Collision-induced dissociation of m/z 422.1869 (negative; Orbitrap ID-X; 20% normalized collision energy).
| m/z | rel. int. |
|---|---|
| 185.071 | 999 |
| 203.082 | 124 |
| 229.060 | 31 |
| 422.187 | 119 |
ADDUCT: [M-H]-
NEUTRAL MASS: 423.1947
FORMULA: C27H25N3O2
SMILES: O=C(Cn1cnc(-c2ccccc2)cc1=O)NCCC(c1ccccc1)c1ccccc1
